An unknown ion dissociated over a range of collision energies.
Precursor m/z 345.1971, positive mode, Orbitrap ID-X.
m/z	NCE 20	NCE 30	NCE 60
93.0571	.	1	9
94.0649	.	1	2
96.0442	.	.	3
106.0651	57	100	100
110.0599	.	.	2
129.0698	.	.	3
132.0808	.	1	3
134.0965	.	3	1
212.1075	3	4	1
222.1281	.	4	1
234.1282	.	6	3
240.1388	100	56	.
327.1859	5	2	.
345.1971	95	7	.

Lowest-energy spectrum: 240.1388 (C16H18NO+) on top. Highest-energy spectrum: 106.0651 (C7H8N+) on top.
{"adduct": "[M+H]+", "formula": "C23H24N2O", "smiles": "CC(CCc1ccccn1)(CCc1ccccn1)C(=O)c1ccccc1"}
